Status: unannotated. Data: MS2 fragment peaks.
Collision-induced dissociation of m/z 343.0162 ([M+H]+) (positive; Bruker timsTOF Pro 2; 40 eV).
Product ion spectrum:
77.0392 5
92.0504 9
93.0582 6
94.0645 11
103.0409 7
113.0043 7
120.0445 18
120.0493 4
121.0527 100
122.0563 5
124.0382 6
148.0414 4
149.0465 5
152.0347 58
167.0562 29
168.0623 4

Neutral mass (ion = [M+H]+): 343.0162 - 1.0073 = 342.0089 Da.
Elemental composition C13H11ClN2O5S (+3.5 ppm, RDBE 9), picked from 141 formulas within 10 ppm.
Can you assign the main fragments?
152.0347 C7H6NO3+, loss of C6H6ClNO2S
124.0382 C6H6NO2+, loss of C7H6ClNO3S
120.0445 C7H6NO+, loss of C6H6ClNO4S
94.0645 C6H8N+, loss of C7H4ClNO5S
92.0504 C6H6N+, loss of C7H6ClNO5S
Our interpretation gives 3-(5-chloropyridine-3-sulfonamido)-4-methoxybenzoic acid (C13H11ClN2O5S): COc1ccc(C(=O)O)cc1NS(=O)(=O)c1cncc(Cl)c1
